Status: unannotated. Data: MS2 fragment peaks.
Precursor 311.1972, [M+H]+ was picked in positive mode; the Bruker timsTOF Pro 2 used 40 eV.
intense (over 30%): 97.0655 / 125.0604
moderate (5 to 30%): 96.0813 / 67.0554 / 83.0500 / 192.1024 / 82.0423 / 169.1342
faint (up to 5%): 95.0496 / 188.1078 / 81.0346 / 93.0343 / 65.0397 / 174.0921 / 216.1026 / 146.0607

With [M+H]+ as the ion type, we get M = 311.1972 - 1.0073 = 310.1899.
Considering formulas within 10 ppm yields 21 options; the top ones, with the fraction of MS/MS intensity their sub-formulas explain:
C16H26N2O4 +2.1 ppm, 88%
C10H27N6O3P +5.5 ppm, 63%
C14H23FN6O -5.8 ppm, 68%
C9H23FN8O3 +7.1 ppm, 64%
m/z 125.0604: C7H9O2+ (C16H26N2O4); unassigned (C14H23FN6O).
Note: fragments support C16H26N2O4 best. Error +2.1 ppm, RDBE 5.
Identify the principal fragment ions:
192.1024 C11H14NO2+, loss of C5H13NO2
169.1342 C9H17N2O+, loss of C7H10O3
125.0604 C7H9O2+, loss of C9H18N2O2
97.0655 C6H9O+, loss of C10H18N2O3
96.0813 C6H10N+, loss of C10H17NO4
95.0496 C6H7O+, loss of C10H20N2O3
83.0500 C5H7O+, loss of C11H20N2O3
82.0423 C5H6O+, loss of C11H21N2O3
67.0554 C5H7+, loss of C11H20N2O4
Substructure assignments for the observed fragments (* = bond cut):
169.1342 *N1CCCC(*)(CC(=O)N(C)C)C1
125.0604 *Cc1ccc(COC)o1
97.0655 *Cc1ccc(C*)o1
95.0496 *Cc1ccc(C*)o1
These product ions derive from COCc1ccc(CN2CCCC(O)(CC(=O)N(C)C)C2)o1, molecular formula C16H26N2O4.
